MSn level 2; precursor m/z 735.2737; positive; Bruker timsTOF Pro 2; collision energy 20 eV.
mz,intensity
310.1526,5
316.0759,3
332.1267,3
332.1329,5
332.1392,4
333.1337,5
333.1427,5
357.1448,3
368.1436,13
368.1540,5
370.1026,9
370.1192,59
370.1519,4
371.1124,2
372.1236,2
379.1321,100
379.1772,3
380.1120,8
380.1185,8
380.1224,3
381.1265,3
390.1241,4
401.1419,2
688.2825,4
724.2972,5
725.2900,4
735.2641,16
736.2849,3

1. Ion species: [2M+Na]+
2. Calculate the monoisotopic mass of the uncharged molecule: 356.1419
3. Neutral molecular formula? C17H20N6OS
4. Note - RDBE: 11
